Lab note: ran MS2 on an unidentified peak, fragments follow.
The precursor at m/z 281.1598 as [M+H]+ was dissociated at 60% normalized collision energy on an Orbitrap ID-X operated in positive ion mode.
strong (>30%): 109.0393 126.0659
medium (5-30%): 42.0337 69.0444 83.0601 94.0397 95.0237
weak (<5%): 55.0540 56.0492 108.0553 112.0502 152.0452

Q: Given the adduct [M+H]+, what is the neutral mass? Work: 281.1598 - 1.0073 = 280.1525 Da.
Tolerance 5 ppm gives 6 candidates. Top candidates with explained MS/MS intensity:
C8H21ClN8O -0.6 ppm, 14%
C13H23ClF2N2 +2.6 ppm, 13%
C11H22F2N4S -2.9 ppm, 13%
C13H20N4O3 -3.6 ppm, 100%
We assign C13H20N4O3, which fits the MS/MS peaks best (-3.6 ppm; RDBE = 6).
Here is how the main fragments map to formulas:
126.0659 C5H8N3O+, loss of C8H13NO2
109.0393 C5H5N2O+, loss of C8H16N2O2
108.0553 C5H6N3+, loss of C8H15NO3
95.0237 C4H3N2O+, loss of C9H18N2O2
94.0397 C4H4N3+, loss of C9H17NO3
83.0601 C4H7N2+, loss of C9H14N2O3
69.0444 C3H5N2+, loss of C10H16N2O3
56.0492 C3H6N+, loss of C10H15N3O3
42.0337 C2H4N+, loss of C11H17N3O3
Matched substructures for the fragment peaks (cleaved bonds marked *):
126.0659 *Nc1ccnc(OC)n1
109.0393 *c1ccnc(OC)n1
95.0237 *Oc1nccc(*)n1
94.0397 *Nc1ccnc(*)n1
The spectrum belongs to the C13H20N4O3 compound COc1nccc(NC(=O)NC2CCOC(C)(C)C2)n1.
The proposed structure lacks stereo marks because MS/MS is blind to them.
